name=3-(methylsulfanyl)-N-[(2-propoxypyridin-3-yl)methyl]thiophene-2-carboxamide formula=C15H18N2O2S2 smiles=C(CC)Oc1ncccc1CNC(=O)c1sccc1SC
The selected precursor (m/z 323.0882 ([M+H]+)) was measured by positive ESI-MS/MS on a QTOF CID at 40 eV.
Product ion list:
BIG PEAKS: 108.0448 [C6H6NO+]	156.9780 [C6H5OS2+] | MID-SIZE PEAKS: 80.0501 [C5H6N+]	85.0111 [C4H5S+]	128.9832 [C5H5S2+] | SMALL PEAKS: 141.9546 [C5H2OS2+]
